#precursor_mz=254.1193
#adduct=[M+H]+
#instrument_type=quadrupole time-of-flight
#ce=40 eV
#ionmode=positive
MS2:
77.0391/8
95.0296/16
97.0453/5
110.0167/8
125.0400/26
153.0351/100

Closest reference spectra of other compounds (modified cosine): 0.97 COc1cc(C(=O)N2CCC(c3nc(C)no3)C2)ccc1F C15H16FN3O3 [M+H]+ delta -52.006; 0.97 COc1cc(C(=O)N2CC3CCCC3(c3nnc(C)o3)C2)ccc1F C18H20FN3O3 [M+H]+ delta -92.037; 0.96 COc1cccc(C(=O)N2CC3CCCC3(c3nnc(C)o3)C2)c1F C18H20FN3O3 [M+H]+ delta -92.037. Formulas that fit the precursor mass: C13H16FNO3 (+2.4 ppm), C8H20ClN5S (-3.0 ppm), C13H19NO2S (-6.4 ppm); 15 CHNOPSFCl formulas within 10 ppm. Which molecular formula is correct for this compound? C13H16FNO3. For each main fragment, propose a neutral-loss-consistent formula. 153.0351 C8H6FO2+, 125.0400 C7H6FO+, 110.0167 C6H3FO+, 97.0453 C6H6F+, 95.0296 C6H4F+, 77.0391 C6H5+. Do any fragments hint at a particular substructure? 77.0391 = phenyl. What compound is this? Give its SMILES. COc1ccc(C(=O)NCC2CCCO2)cc1F.
